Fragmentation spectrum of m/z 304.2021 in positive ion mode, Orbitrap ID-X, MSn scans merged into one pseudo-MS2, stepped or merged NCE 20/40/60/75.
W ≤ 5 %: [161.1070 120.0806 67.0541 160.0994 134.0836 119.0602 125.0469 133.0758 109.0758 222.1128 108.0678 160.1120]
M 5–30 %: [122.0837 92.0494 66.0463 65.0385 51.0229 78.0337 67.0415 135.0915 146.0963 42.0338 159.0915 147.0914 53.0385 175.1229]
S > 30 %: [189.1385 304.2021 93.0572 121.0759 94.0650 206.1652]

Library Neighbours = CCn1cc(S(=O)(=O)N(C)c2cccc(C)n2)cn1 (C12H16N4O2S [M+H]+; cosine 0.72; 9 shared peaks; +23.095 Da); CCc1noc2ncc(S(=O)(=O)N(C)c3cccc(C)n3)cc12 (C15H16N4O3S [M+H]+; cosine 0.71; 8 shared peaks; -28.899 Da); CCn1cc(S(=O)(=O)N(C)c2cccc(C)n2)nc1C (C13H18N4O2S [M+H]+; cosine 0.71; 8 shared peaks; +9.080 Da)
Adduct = [M+H]+
Formula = C17H25N3O2
Fragments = 206.1652 C12H20N3+; 189.1385 C12H17N2+; 122.0837 C7H10N2+; 121.0759 C7H9N2+; 94.0650 C6H8N+; 93.0572 C6H7N+; 92.0494 C6H6N+; 66.0463 C5H6+
Rdbe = 7
Groups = amide; pyridine; piperidine
Smiles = Cc1cc(N2CCC(CNC(=O)C3CCOC3)CC2)ccn1
